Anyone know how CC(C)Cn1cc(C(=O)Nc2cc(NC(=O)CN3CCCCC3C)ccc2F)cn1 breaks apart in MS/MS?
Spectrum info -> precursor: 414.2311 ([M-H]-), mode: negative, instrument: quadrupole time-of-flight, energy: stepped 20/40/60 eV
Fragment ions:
pico 170.0351 intens. 6 / pico 198.0314 intens. 7 / pico 255.1267 intens. 21
pico 310.1446 intens. 14 / pico 311.1515 intens. 7 "C17H19N4O2-" / pico 367.2152 intens. 13 "C21H27N4O2-"
pico 394.2253 intens. 36 "C22H28N5O2-" / pico 414.2316 intens. 100 "C22H29FN5O2-"
